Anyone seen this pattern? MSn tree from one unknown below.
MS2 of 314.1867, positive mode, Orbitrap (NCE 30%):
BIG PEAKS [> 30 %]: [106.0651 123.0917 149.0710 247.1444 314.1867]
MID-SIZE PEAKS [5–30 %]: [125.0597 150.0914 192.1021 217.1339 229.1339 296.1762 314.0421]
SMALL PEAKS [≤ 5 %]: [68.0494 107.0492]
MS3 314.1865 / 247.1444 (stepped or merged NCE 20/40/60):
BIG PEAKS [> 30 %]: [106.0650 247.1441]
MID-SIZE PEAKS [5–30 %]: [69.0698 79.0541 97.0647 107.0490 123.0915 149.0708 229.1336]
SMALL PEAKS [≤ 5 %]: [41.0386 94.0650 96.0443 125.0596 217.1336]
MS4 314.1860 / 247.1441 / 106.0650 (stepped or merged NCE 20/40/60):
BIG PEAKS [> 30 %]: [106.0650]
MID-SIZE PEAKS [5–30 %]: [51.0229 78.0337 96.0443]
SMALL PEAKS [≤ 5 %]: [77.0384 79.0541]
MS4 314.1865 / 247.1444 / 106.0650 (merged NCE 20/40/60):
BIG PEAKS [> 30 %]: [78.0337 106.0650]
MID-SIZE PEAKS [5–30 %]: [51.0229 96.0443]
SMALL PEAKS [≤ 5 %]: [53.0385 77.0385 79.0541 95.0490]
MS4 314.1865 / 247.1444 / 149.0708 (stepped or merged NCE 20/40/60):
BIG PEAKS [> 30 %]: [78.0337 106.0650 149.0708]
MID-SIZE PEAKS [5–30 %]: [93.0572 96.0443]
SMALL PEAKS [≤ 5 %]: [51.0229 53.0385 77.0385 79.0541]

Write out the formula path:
C18H24N3O2+, minus C4H5N gives C14H19N2O2+, minus C7H11NO2 gives C7H8N+
C18H24N3O2+, minus C4H5N gives C14H19N2O2+, minus C7H11NO2 gives C7H8N+
C18H24N3O2+, minus C4H5N gives C14H19N2O2+, minus C6H10O gives C8H9N2O+
Adduct	[M+H]+
Formula	C18H23N3O2
Smiles	O=C(CC1(n2cccc2)CCOCC1)NCCc1ccccn1
Name	EiM08-39196
